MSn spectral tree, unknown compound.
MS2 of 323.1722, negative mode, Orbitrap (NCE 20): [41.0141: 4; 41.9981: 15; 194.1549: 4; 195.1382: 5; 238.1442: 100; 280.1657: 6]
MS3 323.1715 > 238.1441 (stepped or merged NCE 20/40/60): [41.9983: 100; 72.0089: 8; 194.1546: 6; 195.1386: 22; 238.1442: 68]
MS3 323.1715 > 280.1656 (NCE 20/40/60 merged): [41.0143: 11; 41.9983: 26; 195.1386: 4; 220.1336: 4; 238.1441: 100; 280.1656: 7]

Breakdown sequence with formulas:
C15H23N4O4- -(CHNO)-> C14H22N3O3-
Adduct	[M-H]-
Formula	C15H24N4O4
Smiles	NC(=O)c1noc(C(CCCC2CCCCC2)CC(=O)NO)n1
